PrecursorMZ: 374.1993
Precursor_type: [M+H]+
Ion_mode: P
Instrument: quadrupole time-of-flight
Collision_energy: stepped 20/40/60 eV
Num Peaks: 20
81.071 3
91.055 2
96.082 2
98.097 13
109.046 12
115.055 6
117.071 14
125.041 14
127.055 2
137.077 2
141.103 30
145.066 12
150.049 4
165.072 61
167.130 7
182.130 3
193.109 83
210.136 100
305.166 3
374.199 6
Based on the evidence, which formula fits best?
C19H24FN5O2
Translate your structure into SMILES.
O=C(NC1CCCOc2c(F)cccc21)N1CCCC(Cn2ccnn2)C1
